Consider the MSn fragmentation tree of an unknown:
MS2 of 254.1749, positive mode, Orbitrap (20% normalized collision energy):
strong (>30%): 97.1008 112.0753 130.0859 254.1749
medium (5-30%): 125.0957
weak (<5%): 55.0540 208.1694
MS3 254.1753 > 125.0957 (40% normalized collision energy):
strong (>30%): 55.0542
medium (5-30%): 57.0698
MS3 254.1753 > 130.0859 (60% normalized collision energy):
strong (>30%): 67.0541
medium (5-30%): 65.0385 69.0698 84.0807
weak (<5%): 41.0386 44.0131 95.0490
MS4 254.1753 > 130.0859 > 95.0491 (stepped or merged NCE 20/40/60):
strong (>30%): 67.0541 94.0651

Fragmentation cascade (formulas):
C14H24NO3+ -(C6H11NO2)-> C8H13O+
C14H24NO3+ -(C8H12O)-> C6H12NO2+ -(H5NO)-> C6H7O+
Adduct	[M+H]+
Formula	C14H23NO3
Smiles	O=C(O)C1CCC(NC(=O)C2CCCCCC2)C1
